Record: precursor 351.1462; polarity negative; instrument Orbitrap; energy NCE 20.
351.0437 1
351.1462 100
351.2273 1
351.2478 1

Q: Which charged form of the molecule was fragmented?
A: [M-H]-
Q: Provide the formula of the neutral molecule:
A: C19H20N4O3
